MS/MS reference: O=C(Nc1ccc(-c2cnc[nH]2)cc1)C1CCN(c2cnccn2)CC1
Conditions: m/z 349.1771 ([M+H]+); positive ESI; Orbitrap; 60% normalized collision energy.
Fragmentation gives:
(55.0544, 7) C4H7+,
(67.0543, 4) C5H7+,
(81.0448, 3) C4H5N2+,
(93.0574, 3) C6H7N+,
(96.0558, 3) C4H6N3+,
(97.0397, 6),
(107.0605, 3) C6H7N2+,
(108.0557, 100) C5H6N3+,
(133.0762, 5) C8H9N2+,
(134.0714, 27) C7H8N3+,
(146.0714, 3) C8H8N3+,
(158.0714, 4) C9H8N3+,
(160.0870, 21) C9H10N3+,
(162.1027, 21) C9H12N3+,
(172.0872, 6) C10H10N3+,
(190.0977, 4) C10H12N3O+
